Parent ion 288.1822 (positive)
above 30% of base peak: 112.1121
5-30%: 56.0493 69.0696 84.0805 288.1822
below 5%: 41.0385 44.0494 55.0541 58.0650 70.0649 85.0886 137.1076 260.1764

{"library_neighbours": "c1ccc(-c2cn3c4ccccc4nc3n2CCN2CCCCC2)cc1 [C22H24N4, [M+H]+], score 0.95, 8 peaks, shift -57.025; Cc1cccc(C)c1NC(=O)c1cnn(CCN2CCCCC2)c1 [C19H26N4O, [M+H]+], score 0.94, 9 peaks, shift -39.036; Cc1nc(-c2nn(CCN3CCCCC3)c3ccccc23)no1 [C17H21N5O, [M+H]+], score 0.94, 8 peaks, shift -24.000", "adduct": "[M+H]+", "formula": "C15H21N5O", "fragments": "112.1121 C7H14N+; 85.0886 C5H11N+; 84.0805 C5H10N+; 69.0696 C5H9+; 56.0493 C3H6N+; 55.0541 C4H7+; 44.0494 C2H6N+", "diagnostic_ions": "84.0805 = tetrahydropyridinium (piperidine type)", "smiles": "OCc1cccc(-c2cn(CCN3CCCCC3)nn2)n1", "instrument": "Orbitrap ID-X", "collision_energy": "stepped or merged NCE 20/30/60"}
